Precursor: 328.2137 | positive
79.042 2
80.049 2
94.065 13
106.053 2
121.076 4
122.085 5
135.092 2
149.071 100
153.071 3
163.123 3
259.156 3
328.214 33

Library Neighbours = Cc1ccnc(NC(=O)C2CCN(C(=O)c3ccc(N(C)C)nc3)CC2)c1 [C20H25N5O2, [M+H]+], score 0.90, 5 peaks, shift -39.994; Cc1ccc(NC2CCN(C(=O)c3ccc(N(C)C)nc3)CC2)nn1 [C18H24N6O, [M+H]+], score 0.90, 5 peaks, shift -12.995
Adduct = [M+H]+
Candidate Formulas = C18H25N5O (+1.6 ppm), C13H31FN3O3P (-7.0 ppm), C14H31ClFN3O2 (-7.5 ppm), C15H29N5OS (-8.7 ppm), C18H30FNOS (+9.8 ppm); 18 CHNOPSFCl formulas within 10 ppm
Formula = C18H25N5O
Smiles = Cc1nn(C)c(C)c1C1CCCN1C(=O)c1ccc(N(C)C)nc1
Instrument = Bruker timsTOF Pro 2
Collision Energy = 20/40/60 eV combined
Ccs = 176.6
